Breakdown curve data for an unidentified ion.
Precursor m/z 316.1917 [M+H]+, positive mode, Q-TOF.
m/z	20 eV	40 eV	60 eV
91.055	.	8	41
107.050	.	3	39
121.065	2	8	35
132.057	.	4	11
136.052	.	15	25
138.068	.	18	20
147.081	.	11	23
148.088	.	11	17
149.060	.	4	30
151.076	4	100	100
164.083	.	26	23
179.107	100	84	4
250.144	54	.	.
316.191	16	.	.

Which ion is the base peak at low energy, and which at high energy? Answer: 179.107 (C11H15O2+) and 151.076 (C9H11O2+), respectively.
fragments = 250.144 C14H20NO3+; 179.107 C11H15O2+; 164.083 C10H12O2+; 151.076 C9H11O2+; 149.060 C9H9O2+; 148.088 C10H12O+; 147.081 C10H11O+; 138.068 C8H10O2+
formula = C19H25NO3
smiles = COc1ccc(CC(C)NC(=O)C2CC3C=CC2C3)cc1OC
